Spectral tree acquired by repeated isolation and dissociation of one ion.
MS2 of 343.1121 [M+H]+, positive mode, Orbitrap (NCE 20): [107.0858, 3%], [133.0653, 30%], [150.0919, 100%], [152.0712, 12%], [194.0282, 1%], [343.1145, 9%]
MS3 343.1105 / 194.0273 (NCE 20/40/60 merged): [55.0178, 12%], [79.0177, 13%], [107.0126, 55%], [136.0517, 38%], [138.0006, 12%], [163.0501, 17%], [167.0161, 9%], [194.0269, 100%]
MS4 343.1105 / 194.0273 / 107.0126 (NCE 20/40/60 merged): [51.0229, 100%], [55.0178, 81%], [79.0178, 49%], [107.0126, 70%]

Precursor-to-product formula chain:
C18H19N2O3S+, minus C9H11NO gives C9H8NO2S+, minus C3H5NS gives C6H3O2+
- From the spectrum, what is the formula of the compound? C18H18N2O3S
- Annotation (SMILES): O1CCOc2ccc(NC(=S)NC(=O)c3ccc(CC)cc3)cc21
- Chemical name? N-(2,3-dihydro-1,4-benzodioxin-6-ylcarbamothioyl)-4-ethylbenzamide
